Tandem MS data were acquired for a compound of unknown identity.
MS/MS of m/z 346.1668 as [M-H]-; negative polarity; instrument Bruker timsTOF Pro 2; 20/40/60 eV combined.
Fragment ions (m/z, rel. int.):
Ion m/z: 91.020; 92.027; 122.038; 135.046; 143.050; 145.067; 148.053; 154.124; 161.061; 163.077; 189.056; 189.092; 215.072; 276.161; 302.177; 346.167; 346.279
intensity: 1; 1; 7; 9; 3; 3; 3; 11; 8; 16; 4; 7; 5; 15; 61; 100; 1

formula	C19H25NO5
smiles	CC(C)(C)CN1C(=O)CCC(C(=O)O)C1c1cccc2c1OCCO2
